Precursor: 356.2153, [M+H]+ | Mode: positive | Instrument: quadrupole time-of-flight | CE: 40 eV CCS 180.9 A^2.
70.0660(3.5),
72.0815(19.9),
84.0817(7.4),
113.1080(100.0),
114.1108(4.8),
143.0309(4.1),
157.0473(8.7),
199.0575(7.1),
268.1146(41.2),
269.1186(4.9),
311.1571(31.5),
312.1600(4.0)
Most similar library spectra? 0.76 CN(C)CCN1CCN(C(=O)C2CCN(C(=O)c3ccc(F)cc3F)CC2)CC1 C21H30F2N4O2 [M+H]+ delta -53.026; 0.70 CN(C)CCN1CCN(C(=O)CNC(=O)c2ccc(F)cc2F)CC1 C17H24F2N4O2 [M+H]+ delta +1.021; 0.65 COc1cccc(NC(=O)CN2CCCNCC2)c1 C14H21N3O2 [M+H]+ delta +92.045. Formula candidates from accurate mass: C13H25N9O3 (0.0 ppm), C11H27F2N9S (+0.6 ppm), C18H27F2N3O2 (+2.5 ppm); 33 CHNOPSFCl formulas within 10 ppm. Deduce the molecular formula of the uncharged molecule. C18H27F2N3O2. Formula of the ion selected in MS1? C18H28F2N3O2+. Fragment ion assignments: 311.1571 C16H21F2N2O2+; 268.1146 C14H16F2NO2+; 113.1080 C6H13N2+. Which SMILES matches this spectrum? CN(C)CCN1CCN(C(=O)CCCOc2ccc(F)cc2F)CC1. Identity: 4-(2,4-difluorophenoxy)-1-{4-[2-(dimethylamino)ethyl]piperazin-1-yl}butan-1-one.
